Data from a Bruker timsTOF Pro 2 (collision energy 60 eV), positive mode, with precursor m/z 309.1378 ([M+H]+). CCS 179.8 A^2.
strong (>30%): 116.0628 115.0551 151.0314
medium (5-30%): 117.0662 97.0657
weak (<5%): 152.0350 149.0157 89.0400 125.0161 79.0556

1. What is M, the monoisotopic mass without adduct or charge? 308.1292
2. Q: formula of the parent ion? C16H22ClN2O2+
3. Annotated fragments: 151.0314 C9H8Cl+; 149.0157 C9H6Cl+; 116.0628 C9H8+; 115.0551 C9H7+; 97.0657 C6H9O+
4. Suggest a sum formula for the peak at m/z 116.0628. C9H8+
5. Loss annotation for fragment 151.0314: C7H14N2O2
6. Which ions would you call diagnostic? 125.0161 = chlorobenzyl
7. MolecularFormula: C16H21ClN2O2
8. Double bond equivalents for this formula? 7
9. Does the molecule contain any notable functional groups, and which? amide; primary amine; benzene ring; aryl chloride
10. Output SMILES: NC(C(=O)NC1CCc2cc(Cl)ccc21)C1CCOCC1
